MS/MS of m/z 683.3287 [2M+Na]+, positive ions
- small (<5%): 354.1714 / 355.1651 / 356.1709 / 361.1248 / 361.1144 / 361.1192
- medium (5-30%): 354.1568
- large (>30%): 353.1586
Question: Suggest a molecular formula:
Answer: C17H22N4O3
Question: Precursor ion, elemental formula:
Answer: C34H44N8NaO6+
Question: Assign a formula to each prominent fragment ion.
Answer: 353.1586 C17H22N4NaO3+
Question: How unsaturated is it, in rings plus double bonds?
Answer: 9
Question: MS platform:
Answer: Bruker timsTOF Pro 2
Question: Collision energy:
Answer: 20 eV
Question: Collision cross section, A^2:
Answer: 251.7
